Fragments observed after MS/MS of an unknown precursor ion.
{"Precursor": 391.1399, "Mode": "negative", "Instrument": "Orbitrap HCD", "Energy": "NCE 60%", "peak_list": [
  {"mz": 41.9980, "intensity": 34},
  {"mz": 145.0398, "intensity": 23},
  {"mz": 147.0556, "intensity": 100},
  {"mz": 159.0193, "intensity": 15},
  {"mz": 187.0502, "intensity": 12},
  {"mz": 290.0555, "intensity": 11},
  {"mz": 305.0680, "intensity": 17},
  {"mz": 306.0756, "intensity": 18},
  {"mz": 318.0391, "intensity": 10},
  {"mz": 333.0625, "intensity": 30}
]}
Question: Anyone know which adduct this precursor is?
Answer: [M-H]-
Question: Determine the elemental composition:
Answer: C21H20N4O4
Question: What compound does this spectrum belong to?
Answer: N-(2-METHYL-3-{3-[2-OXO-3-(PROPAN-2-YL)-2,3-DIHYDRO-1,3-BENZOXAZOL-6-YL]-1,2,4-OXADIAZOL-5-YL}PHENYL)ACETAMIDE
Question: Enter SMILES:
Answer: CC(=O)Nc1cccc(-c2nc(-c3ccc4c(c3)oc(=O)n4C(C)C)no2)c1C
